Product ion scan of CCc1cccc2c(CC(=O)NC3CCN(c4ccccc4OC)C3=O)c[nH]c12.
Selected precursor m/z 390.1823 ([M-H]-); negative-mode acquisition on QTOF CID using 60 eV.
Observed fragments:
[93.035,2[C6H5O-] 107.038,47[C6H5NO-] 108.046,100[C6H6NO-] 118.030,16[C7H4NO-] 120.046,14[C7H6NO-] 122.060,4[C7H8NO-] 129.059,40[C9H7N-] 134.062,3[C8H8NO-] 143.074,22[C10H9N-] 144.083,74[C10H10N-] 156.082,44[C11H10N-] 158.098,33[C11H12N-] 174.056,7[C10H8NO2-] 182.085,10[C12H10N2-] 185.084,5[C12H11NO-] 191.082,13[C10H11N2O2-]]
Ion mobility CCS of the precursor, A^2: 192.7
